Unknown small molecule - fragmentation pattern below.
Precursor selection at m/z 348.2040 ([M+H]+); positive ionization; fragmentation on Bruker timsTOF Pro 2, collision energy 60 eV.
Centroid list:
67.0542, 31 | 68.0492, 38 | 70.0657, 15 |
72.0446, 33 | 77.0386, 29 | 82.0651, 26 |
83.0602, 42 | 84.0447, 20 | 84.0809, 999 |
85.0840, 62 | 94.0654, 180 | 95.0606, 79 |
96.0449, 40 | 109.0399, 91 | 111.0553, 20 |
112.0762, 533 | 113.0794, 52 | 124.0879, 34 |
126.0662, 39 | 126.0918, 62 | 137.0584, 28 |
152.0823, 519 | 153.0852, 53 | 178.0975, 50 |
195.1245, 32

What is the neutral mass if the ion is [M+H]+? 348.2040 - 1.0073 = 347.1967 Da.
At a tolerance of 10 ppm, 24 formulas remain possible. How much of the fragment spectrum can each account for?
C17H25N5O3 +2.8 ppm, 96%
C11H26N9O2P +5.8 ppm, 96%
C12H23F2N9O -7.6 ppm, 96%
While C17H25N5O3 and C11H26N9O2P explain an equal share of the peaks, the assignment goes to C17H25N5O3 (+2.8 ppm, RDBE 8).
The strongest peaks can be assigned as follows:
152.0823 C7H10N3O+, loss of C10H16N2O2
112.0762 C6H10NO+, loss of C11H16N4O2
109.0399 C5H5N2O+, loss of C12H21N3O2
94.0654 C6H8N+, loss of C11H18N4O3
84.0809 C5H10N+, loss of C12H16N4O3; tetrahydropyridinium (piperidine type)
Interpreted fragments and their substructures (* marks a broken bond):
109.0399 *c1nccc(OC)n1
84.0809 *C1CCN(*)CC1
Confirmed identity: 1-{4-[4-(4-methoxypyrimidin-2-yl)piperazine-1-carbonyl]piperidin-1-yl}ethan-1-one, C17H25N5O3, COc1ccnc(N2CCN(C(=O)C3CCN(C(C)=O)CC3)CC2)n1
